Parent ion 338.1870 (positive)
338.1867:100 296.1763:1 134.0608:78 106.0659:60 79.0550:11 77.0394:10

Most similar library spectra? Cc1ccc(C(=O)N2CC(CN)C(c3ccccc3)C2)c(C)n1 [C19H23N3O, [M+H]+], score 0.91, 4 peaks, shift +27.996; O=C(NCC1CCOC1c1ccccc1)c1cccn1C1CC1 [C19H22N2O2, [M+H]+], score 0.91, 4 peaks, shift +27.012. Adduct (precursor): [M+H]+. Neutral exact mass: 337.1790. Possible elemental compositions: C20H23N3O2 (+2.1 ppm), C15H21F2N7 (-8.7 ppm), C17H24F5N (-9.4 ppm); 30 CHNOPSFCl formulas within 10 ppm. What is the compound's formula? C20H23N3O2. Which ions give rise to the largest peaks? 134.0608 C8H8NO+; 106.0659 C7H8N+; 79.0550 C6H7+. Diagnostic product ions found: 77.0394 = phenyl. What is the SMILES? CC(=O)N1CC(C)CN(C(=O)c2ccc(C)nc2C)c2ccccc21. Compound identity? 1-[5-(2,6-dimethylpyridine-3-carbonyl)-3-methyl-2,3,4,5-tetrahydro-1H-1,5-benzodiazepin-1-yl]ethan-1-one. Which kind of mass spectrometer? Bruker timsTOF Pro 2. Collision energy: 20/40/60 eV combined. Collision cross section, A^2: 177.5.
